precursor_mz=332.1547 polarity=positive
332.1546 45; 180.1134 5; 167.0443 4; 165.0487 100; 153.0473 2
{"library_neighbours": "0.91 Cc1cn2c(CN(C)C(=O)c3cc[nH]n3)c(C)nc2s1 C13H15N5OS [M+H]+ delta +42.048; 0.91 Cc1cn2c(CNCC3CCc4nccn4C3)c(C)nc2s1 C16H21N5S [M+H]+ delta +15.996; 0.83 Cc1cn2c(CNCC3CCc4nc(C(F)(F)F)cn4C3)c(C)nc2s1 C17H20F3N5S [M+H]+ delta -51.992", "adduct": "[M+H]+", "formula": "C16H21N5OS", "fragments": "180.1134 C9H14N3O+, 165.0487 C8H9N2S+", "groups": "tertiary amine; piperazine; imidazole; thiazole", "smiles": "Cc1cn2c(CN3CCN(Cc4ccon4)CC3)c(C)nc2s1", "name": "1-({2,6-dimethylimidazo[2,1-b][1,3]thiazol-5-yl}methyl)-4-[(1,2-oxazol-3-yl)methyl]piperazine", "instrument": "Bruker timsTOF Pro 2", "collision_energy": "20 eV", "ccs": "180.2"}
